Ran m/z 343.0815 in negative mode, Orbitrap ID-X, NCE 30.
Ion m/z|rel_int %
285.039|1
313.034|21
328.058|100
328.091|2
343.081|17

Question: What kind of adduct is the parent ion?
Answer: [M-H]-
Question: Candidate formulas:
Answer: C9H13ClF4N8 (0.0 ppm), C16H18F2O4S (-1.8 ppm), C18H16O7 (-2.4 ppm); 52 CHNOPSFCl formulas within 5 ppm
Question: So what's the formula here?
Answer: C18H16O7
Question: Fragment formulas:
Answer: 328.058 C17H12O7-; 313.034 C16H9O7-
Question: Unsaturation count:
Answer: 11
Question: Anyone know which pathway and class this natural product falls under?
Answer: Polyketides / Polycyclic aromatic polyketides
Question: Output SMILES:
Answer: c12c(cc(C)c(O)c1OC)C(=O)c1cc(OC)c(OC)c(O)c1C2=O
Question: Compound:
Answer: Obtusin
Question: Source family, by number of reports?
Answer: Fabaceae
